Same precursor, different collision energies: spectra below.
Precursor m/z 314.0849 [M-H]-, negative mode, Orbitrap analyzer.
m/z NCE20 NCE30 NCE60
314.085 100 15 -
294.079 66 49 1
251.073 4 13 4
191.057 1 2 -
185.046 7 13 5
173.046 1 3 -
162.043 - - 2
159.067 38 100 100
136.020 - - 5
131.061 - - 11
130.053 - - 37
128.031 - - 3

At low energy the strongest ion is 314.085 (C15H10F2N5O-), but at high energy 159.067 (C8H7N4-) outgrows it.
FORMULA: C15H11F2N5O
SMILES: O=C(Cc1nc(-c2ccccn2)n[nH]1)Nc1cc(F)ccc1F
NAME: N-(2,5-DIFLUOROPHENYL)-2-[3-(PYRIDIN-2-YL)-1H-1,2,4-TRIAZOL-5-YL]ACETAMIDE
